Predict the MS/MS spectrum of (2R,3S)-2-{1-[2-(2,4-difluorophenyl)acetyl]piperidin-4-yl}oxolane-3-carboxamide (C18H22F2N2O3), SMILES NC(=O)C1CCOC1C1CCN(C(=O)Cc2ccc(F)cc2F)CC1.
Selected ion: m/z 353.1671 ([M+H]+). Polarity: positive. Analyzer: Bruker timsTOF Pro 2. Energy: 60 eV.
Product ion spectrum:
intense, 30-100% | 127.036 [C7H5F2+]
moderate, 5-30% | 79.055; 91.055; 107.086 [C8H11+]; 110.097 [C7H12N+]; 182.118
faint, 0-5% | 77.039 [C6H5+]; 81.070 [C6H9+]; 93.070 [C7H9+]; 96.081 [C6H10N+]; 101.020; 107.030 [C7H4F+]; 117.071; 119.086; 135.081; 136.113; 152.108; 164.108 [C10H14NO+]
